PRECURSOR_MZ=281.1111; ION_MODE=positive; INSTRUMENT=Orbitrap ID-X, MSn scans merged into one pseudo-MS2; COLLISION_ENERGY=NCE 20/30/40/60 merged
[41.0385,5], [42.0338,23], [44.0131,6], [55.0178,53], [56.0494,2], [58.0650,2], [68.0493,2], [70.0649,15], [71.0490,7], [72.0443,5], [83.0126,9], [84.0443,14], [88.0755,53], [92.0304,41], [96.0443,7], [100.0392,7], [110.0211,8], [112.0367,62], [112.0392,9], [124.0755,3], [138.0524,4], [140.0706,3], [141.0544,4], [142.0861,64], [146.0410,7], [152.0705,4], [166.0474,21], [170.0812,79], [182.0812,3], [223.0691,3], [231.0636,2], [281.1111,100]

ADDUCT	[M+H]+
NEUTRAL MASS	280.1035
CANDIDATE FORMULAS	C11H15F3N2O3 (+1.2 ppm), C8H16F4N2O4 (-2.8 ppm), C16H18ClFO (+2.9 ppm), C6H16ClF3N6O (+4.3 ppm); 14 CHNOPSFCl formulas within 5 ppm
FORMULA	C11H15F3N2O3
PRECURSOR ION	C11H16F3N2O3+
DIAGNOSTIC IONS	70.0649 = pyrrolinium (proline/pyrrolidine immonium)
SMILES	O=C1CC(C(=O)N2CC(CO)C2)CN1CC(F)(F)F
